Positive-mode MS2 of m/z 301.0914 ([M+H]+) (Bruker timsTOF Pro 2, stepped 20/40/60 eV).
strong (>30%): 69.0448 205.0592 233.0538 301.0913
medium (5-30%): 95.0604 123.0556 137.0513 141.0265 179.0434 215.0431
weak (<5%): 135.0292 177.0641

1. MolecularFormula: C12H11F3N4O2
2. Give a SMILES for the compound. CC(C(=O)Nc1cc(C(F)(F)F)c[nH]c1=O)n1ccnc1
